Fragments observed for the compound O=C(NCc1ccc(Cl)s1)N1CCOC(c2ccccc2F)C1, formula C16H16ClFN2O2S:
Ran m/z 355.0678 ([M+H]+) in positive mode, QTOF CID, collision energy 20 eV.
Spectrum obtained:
Mass  Relative intensity
208.077  100
182.098  42
237.104  18
130.972  14
355.068  11
72.044  5
